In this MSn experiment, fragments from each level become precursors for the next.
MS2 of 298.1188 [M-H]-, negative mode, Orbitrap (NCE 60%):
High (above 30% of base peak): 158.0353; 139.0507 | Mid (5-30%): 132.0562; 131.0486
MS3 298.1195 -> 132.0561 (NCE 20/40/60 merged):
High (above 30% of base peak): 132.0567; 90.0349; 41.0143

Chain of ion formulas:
C16H16N3O3- -(C9H10O3)-> C7H6N3-
formula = C16H17N3O3
smiles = O=C(Nc1cccc(-c2noc(C3CCCO3)n2)c1)C1CC1
